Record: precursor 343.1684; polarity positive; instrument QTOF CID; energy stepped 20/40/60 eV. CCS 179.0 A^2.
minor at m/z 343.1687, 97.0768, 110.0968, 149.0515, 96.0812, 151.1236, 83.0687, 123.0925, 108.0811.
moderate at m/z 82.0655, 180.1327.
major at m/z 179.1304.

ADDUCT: [M+H]+
NEUTRAL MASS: 342.1604
CANDIDATE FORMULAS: C14H28FO6P (+1.1 ppm), C17H19FN6O (+2.0 ppm), C10H27N6O3PS (+2.4 ppm), C12H26N2O9 (-7.9 ppm); 55 CHNOPSFCl formulas within 10 ppm
FORMULA: C17H19FN6O
GROUPS: tertiary amine; benzene ring; piperidine; aryl fluoride
SMILES: c1ccc(F)c(-c2noc(CN3CCCC(Cn4ccnn4)C3)n2)c1
